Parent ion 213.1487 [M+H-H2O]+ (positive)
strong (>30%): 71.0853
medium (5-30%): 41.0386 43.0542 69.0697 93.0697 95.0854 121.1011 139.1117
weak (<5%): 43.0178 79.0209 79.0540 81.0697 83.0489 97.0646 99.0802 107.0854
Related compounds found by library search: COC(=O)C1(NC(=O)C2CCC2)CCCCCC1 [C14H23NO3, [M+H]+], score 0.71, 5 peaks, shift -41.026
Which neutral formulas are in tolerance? C12H22O4 (+0.8 ppm)
Which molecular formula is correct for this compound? C12H22O4
Annotate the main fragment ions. 139.1117 C9H15O+; 121.1011 C9H13+; 95.0854 C7H11+; 93.0697 C7H9+; 71.0853 C5H11+; 69.0697 C5H9+; 43.0542 C3H7+; 41.0386 C3H5+
Assigned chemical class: Organoheterocyclic compounds / Oxolanes
Molecular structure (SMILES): CCC(O)C(C)C1CCC(C(C)C(=O)O)O1
Which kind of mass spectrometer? Orbitrap ID-X
Energy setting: 30% (normalized)
